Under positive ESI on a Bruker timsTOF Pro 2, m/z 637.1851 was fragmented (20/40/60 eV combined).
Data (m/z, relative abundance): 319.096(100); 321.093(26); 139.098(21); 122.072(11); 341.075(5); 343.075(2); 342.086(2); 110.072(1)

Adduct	[2M+H]+
Formula	C15H15ClN4O2
Smiles	O=C(NCc1nnc2n1CCC2)C1Cc2cc(Cl)ccc2O1
